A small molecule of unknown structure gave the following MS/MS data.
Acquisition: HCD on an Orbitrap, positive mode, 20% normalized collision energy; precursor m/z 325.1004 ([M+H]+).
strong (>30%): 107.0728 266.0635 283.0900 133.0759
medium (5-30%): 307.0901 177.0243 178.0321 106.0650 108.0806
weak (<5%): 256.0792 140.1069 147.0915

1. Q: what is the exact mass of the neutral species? 324.0932
2. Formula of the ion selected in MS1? C18H17N2O2S+
3. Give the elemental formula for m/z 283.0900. C16H15N2OS+
4. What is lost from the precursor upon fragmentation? C2H2O (ketene) to 283.0900
5. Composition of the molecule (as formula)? C18H16N2O2S
6. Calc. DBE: 12
7. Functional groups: ester; aniline nitrogen; benzene ring; thiophene
8. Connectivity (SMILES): CC(=O)Oc1c(C=NN(C)c2ccccc2)sc2ccccc12
